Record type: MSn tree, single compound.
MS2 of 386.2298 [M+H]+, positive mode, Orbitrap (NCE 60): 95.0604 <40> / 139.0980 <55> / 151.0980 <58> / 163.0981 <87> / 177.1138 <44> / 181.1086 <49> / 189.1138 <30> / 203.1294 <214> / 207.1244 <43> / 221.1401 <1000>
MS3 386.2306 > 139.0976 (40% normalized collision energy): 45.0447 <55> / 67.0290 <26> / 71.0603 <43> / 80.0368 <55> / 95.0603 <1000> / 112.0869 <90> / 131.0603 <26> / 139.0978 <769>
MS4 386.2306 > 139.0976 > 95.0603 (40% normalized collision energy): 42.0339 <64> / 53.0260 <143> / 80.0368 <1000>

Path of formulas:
C19H28N7O2+ -(C13H17N3O2)-> C6H11N4+ -(CH4N2)-> C5H7N2+
Elemental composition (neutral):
C19H27N7O2
What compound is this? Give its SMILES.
CN(C)c1cc(N2CC(O)CC2CNC(=O)C2CC(n3ccnc3)C2)ncn1
